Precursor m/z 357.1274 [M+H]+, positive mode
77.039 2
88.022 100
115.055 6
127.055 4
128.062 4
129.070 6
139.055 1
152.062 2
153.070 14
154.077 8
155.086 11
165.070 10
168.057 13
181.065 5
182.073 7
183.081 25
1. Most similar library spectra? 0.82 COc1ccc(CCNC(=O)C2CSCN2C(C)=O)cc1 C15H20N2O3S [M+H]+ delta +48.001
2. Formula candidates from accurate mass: C19H20N2O3S (+1.9 ppm), C10H21ClN6O6 (-2.8 ppm), C16H18F2N2O5 (+4.9 ppm), C20H21O4P (+6.7 ppm), C7H17F5N8OS (+9.8 ppm); 101 CHNOPSFCl formulas within 10 ppm
3. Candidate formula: C19H20N2O3S
4. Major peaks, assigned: 183.081 C13H11O+, 168.057 C12H8O+, 155.086 C12H11+, 153.070 C12H9+, 88.022 C3H6NS+
5. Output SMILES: CC(=O)N1CSCC1C(=O)NCc1cccc(Oc2ccccc2)c1
6. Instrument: Bruker timsTOF Pro 2
7. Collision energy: 60 eV
8. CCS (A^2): 182.7
